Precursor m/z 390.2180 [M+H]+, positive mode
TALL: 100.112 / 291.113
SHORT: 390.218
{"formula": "C24H27N3O2", "precursor_ion": "C24H28N3O2+", "fragments": "291.113 C18H15N2O2+, 100.112 C6H14N+", "smiles": "Cc1cccc(C(=O)Nc2c(C(=O)N3CCC(C)CC3)[nH]c3ccc(C)cc23)c1", "instrument": "Orbitrap ID-X", "collision_energy": "NCE 15"}
